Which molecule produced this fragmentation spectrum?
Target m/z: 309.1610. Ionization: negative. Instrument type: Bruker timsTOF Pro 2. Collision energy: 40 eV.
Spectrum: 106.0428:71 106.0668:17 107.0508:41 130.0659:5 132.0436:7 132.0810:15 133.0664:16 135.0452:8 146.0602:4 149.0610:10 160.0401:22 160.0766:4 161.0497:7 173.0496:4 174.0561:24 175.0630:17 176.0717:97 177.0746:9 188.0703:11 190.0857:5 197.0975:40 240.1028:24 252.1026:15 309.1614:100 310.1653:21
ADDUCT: [M-H]-
NEUTRAL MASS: 310.1681
PRECURSOR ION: C19H21N2O2-
FRAGMENTS: 252.1026 C16H14NO2-; 176.0717 C10H10NO2-; 175.0630 C10H9NO2-; 174.0561 C10H8NO2-; 160.0401 C9H6NO2-; 107.0508 C7H7O-; 106.0668 C7H8N-; 106.0428 C7H6O-
FORMULA: C19H22N2O2
GROUPS: amide, phenol, aniline nitrogen, benzene ring, piperazine
SMILES: Cc1cccc(N2CCN(C(=O)c3ccc(C)c(O)c3)CC2)c1
